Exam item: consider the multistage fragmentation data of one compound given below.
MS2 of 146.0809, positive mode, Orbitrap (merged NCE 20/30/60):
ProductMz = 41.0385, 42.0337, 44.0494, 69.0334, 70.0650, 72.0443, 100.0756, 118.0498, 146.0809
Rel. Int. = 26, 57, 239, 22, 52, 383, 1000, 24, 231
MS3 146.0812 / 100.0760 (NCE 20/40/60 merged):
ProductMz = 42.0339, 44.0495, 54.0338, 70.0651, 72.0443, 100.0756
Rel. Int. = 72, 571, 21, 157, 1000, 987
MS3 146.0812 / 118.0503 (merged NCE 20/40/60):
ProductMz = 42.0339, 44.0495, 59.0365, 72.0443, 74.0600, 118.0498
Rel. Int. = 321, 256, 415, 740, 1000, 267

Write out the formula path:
C6H12NO3+, minus CH2O2 gives C5H10NO+
C6H12NO3+, minus C2H4 gives C4H8NO3+
Name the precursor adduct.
[M+H]+
Formula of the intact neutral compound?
C6H11NO3
Resolved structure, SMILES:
C(=O)(O)C1(NC)CCOC1
